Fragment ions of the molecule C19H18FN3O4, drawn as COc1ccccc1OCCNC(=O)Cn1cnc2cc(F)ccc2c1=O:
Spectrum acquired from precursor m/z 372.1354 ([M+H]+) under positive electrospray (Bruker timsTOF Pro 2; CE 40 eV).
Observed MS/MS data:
<147.036, 28>;
<148.020, 5>;
<150.035, 3>;
<165.046, 20>;
<177.047, 100>;
<204.057, 4>;
<205.041, 8>;
<248.083, 8>
